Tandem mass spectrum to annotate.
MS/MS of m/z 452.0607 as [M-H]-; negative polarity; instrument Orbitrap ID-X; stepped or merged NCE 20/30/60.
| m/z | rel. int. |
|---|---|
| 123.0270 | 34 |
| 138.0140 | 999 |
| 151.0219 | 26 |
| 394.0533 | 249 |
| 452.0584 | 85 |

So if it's [M-H]-, the molecule itself is 452.0607 + 1.0073 = 453.0680 Da.
There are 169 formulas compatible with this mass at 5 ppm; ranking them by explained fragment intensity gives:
C21H18F3NO3S2 -0.1 ppm, 100%
C15H17F6NO6S -0.2 ppm, 100%
C19H15N7O3S2 +0.4 ppm, 100%
C17H15F4NO9 -0.7 ppm, 100%
C21H10F3N5O4 -1.1 ppm, 100%
Coverage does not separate C21H18F3NO3S2 from C19H15N7O3S2; the formula is C21H18F3NO3S2 (-0.1 ppm, RDBE 12).
Key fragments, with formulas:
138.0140 C7H6OS-, loss of C14H11F3NO2S
123.0270 C7H7S-, loss of C14H10F3NO3S
Bond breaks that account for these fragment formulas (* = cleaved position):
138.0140 *Oc1ccc(S*)cc1C
123.0270 *Sc1ccc(*)c(C)c1
Which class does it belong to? Phenoxyacetic acid derivatives
The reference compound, Cc1cc(SCc2sc(-c3ccc(C(F)(F)F)cc3)nc2C)ccc1OCC(=O)O, has the formula C21H18F3NO3S2.
